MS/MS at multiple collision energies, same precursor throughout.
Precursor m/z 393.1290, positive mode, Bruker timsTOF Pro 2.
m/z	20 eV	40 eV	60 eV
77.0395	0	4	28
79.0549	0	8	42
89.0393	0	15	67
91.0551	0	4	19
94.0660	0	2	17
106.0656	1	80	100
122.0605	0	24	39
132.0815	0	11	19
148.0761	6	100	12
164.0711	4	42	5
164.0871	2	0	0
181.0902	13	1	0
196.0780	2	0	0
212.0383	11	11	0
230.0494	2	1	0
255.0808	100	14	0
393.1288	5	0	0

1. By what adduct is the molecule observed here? [M+H]+
2. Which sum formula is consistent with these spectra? C19H21FN2O4S
3. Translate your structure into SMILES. CC(=O)NCc1ccc(S(=O)(=O)N2CCOCC2c2cccc(F)c2)cc1
